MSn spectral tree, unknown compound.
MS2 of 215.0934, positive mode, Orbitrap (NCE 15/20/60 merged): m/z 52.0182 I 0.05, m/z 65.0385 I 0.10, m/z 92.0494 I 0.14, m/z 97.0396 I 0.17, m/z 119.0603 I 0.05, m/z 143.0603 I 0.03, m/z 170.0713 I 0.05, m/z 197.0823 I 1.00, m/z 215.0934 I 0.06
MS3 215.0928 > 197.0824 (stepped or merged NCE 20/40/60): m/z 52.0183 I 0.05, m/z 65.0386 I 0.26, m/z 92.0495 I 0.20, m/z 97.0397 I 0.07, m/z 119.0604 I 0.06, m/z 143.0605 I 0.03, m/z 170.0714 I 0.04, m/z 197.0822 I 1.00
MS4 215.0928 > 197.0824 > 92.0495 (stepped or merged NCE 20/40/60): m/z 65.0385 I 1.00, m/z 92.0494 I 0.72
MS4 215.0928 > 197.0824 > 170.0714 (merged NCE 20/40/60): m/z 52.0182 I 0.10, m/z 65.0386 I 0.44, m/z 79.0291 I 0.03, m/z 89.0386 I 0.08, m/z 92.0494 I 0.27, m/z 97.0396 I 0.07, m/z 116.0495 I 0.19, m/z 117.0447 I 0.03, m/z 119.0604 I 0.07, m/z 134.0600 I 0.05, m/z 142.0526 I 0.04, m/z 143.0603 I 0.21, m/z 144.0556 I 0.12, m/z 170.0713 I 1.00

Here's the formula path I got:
C11H11N4O+ -(H2O)-> C11H9N4+ -(C5H3N3)-> C6H6N+
C11H11N4O+ -(H2O)-> C11H9N4+ -(CHN)-> C10H8N3+
Precursor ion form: [M+H]+. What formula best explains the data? C11H10N4O. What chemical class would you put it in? Benzene and substituted derivatives / Anilides. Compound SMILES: Nc1ccccc1NC(=O)c1cnccn1. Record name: BG45.
